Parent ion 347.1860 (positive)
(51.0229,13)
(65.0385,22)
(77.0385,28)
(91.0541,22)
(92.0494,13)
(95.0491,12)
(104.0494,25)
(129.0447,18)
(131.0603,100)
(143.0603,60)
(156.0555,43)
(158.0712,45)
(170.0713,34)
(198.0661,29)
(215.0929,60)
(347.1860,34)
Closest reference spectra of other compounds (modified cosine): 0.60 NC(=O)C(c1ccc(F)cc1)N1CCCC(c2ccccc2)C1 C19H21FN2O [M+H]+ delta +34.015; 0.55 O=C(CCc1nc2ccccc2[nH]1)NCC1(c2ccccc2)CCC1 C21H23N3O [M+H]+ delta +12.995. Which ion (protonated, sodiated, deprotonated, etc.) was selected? [M+H]+. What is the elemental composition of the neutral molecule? C21H22N4O. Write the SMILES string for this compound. CC(CCc1ccccc1)N1CC(O)=C(c2nc3ccccc3[nH]2)C1=N. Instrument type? Orbitrap ID-X, MSn scans merged into one pseudo-MS2. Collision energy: stepped or merged NCE 20/40/45/60.
